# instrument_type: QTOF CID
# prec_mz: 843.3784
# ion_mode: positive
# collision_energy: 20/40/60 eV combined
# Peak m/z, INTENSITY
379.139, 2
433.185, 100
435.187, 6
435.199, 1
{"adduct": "[2M+Na]+", "formula": "C22H26N4O4", "precursor_ion": "C44H52N8NaO8+", "fragments": "433.185 C22H26N4NaO4+"}
